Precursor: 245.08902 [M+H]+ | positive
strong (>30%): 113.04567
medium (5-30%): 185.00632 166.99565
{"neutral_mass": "244.0808", "formula": "C8H12N4O5", "class": "Carbohydrates and carbohydrate conjugates", "np_class": "Carbohydrates / Nucleosides", "smiles": "Nc1ncn(C2OC(CO)C(O)C2O)c(=O)n1", "name": "5-azacytidine", "reported_from": "Streptomyces sparsogenes", "instrument": "Orbitrap ID-X", "collision_energy": "NCE 20%"}
